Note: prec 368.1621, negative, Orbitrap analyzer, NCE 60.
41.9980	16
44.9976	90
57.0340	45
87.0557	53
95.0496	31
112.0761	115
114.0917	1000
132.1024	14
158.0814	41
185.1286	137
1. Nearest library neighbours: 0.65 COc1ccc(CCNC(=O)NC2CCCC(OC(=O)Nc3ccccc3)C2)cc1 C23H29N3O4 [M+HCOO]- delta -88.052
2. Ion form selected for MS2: [M+HCOO]-
3. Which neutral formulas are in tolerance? C14H24F3N3S (-1.3 ppm), C19H21N3O2 (+1.6 ppm), C16H22FN3O3 (-1.9 ppm); 15 CHNOPSFCl formulas within 5 ppm
4. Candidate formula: C16H22FN3O3
5. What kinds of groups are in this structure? urea, carbamate, benzene ring, aryl fluoride
6. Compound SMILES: CCNC(=O)NC1CCCC(OC(=O)Nc2ccc(F)cc2)C1
